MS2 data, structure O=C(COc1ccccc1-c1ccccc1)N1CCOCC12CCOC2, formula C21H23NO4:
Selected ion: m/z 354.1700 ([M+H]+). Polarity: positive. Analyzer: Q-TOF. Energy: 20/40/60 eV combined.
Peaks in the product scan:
83.050:63[C5H7O+] 99.069:77[C5H9NO+] 112.076:98[C6H10NO+] 113.084:98[C6H11NO+] 128.069:56[C6H10NO2+] 140.071:164[C7H10NO2+] 154.086:199[C8H12NO2+] 155.087:121[C12H11+] 165.070:93[C13H9+] 183.081:140[C13H11O+] 185.105:147[C9H15NO3+] 354.171:999[C21H24NO4+]
